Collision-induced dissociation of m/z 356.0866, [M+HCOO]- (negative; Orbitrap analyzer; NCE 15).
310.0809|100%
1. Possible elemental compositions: C14H12F3N3O2 (+0.8 ppm), C11H22ClN3OS2 (-2.8 ppm), C10H19FN3O3PS (+4.9 ppm); 27 CHNOPSFCl formulas within 5 ppm
2. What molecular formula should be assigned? C14H12F3N3O2
3. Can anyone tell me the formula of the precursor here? C15H13F3N3O4-
4. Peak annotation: 310.0809 C14H11F3N3O2-
5. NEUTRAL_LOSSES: CH2O2 (formic acid from the adduct) to 310.0809
6. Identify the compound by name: 2-METHOXY-N-{[4-(TRIFLUOROMETHYL)PHENYL]METHYL}PYRIMIDINE-5-CARBOXAMIDE
7. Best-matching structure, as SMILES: COc1ncc(C(=O)NCc2ccc(C(F)(F)F)cc2)cn1
